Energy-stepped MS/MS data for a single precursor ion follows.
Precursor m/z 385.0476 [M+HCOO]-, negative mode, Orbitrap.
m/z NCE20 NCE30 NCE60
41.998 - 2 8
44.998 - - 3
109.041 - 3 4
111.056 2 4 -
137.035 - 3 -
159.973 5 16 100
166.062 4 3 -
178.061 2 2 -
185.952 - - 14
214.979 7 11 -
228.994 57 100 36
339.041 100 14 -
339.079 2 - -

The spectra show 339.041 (C14H13Cl2N4O2-) as the strongest signal at low energy, with 159.973 (C6H4Cl2N-) taking its place at high energy.
{"formula": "C14H14Cl2N4O2", "smiles": "Cc1noc(C2CN(CC(=O)Nc3ccc(Cl)c(Cl)c3)C2)n1"}
